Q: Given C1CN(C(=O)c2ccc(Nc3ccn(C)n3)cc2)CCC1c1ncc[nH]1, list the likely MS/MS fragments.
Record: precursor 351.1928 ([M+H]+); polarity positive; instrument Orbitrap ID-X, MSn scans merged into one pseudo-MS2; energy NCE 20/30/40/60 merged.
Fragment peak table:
> 30 %: 200.0818
5–30 %: 104.0494; 131.0603; 143.0604; 145.0760; 157.0634; 172.0870
≤ 5 %: 65.0385; 92.0494; 95.0491; 117.0573; 118.0651; 130.0525; 155.0603; 156.0555; 171.0792
